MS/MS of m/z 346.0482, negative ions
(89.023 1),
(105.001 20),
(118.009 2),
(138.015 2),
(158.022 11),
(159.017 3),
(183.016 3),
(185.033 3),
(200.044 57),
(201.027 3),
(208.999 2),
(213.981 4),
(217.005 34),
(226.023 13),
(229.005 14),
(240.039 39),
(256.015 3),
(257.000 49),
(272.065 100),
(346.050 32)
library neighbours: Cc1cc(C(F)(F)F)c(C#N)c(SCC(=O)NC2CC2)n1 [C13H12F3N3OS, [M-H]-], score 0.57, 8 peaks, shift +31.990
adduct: [M-H]-
candidate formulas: C13H12F3N3O3S (+0.9 ppm), C9H16Cl2FN5O4 (-2.5 ppm), C10H14ClN7O3S (-3.6 ppm), C14H11FN5O3P (-8.3 ppm); 108 CHNOPSFCl formulas within 10 ppm
formula: C13H12F3N3O3S
fragments: 257.000 C10H4F3N2OS-; 229.005 C9H4F3N2S-; 217.005 C8H4F3N2S-
rdbe: 8
smiles: CCOC(=O)NC(=O)CSc1nc(C)cc(C(F)(F)F)c1C#N
instrument: Bruker timsTOF Pro 2
collision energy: stepped 20/40/60 eV
ccs: 175.1
